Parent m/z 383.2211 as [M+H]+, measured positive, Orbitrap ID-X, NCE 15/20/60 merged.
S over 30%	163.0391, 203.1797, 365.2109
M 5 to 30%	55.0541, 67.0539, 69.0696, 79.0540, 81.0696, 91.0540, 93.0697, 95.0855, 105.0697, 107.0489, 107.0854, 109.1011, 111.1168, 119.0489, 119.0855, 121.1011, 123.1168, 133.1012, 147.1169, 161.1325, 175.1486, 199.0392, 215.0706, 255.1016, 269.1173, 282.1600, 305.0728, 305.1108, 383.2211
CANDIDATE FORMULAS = C16H34N2O6S (+0.2 ppm), C24H30O4 (-1.5 ppm), C17H35O7P (+4.7 ppm); 28 CHNOPSFCl formulas within 5 ppm
FORMULA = C24H30O4
NAME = (3'alpha,5'alpha,9'xi,10'beta)-O-(3-Hydroxy-7-drimen-11-yl)umbelliferone
SMILES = CC1=CCC2C(C)(C)C(O)CCC2(C)C1COc1ccc2ccc(=O)oc2c1
